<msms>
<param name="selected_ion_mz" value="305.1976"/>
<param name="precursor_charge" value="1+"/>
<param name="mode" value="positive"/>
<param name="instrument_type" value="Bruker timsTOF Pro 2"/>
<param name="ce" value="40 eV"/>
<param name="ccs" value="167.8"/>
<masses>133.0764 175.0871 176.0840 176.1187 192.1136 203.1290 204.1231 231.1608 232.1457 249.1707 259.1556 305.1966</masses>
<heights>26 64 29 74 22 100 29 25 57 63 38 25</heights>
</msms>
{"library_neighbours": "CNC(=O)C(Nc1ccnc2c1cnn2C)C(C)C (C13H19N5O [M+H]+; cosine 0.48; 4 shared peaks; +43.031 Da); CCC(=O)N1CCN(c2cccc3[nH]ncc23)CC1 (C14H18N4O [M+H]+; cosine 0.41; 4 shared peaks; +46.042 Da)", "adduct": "[M+H]+", "neutral_mass": "304.1899", "formula": "C16H24N4O2", "smiles": "CCNC(=O)c1cc(N2CCCN(C(=O)CC)CC2)ccn1", "name": "N-ethyl-4-(4-propanoyl-1,4-diazepan-1-yl)pyridine-2-carboxamide"}
